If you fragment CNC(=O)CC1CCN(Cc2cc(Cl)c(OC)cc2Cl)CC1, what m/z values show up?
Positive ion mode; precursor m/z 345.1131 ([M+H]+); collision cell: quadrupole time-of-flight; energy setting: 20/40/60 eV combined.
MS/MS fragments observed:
mz	abundance
75.0233	14
111.0000	23
138.9951	12
188.9875	100
345.1137	35
